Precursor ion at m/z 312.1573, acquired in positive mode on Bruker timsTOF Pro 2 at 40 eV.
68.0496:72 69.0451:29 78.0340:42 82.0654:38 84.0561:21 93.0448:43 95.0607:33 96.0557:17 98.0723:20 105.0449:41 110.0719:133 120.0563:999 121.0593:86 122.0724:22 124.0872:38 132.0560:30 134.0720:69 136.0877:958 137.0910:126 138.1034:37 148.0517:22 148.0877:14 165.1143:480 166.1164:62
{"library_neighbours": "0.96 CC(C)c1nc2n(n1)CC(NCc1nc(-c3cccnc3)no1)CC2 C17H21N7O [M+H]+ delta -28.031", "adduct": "[M+H]+", "candidate_formulas": "C15H17N7O (+1.8 ppm), C14H27ClFNOS (+4.6 ppm), C11H25N3O5S (-4.7 ppm), C9H19F2N7O3 (-5.5 ppm), C14H21N3O5 (+6.1 ppm); 31 CHNOPSFCl formulas within 10 ppm", "formula": "C15H17N7O", "fragments": "165.1143 C8H13N4+; 136.0877 C7H10N3+; 134.0720 C7H8N3+; 120.0563 C6H6N3+; 110.0719 C5H8N3+; 93.0448 C5H5N2+; 78.0340 C5H4N+; 68.0496 C4H6N+", "smiles": "Cc1nc2n(n1)CC(NCc1nc(-c3cccnc3)no1)CC2", "name": "2-methyl-N-{[3-(pyridin-3-yl)-1,2,4-oxadiazol-5-yl]methyl}-5H,6H,7H,8H-[1,2,4]triazolo[1,5-a]pyridin-6-amine"}
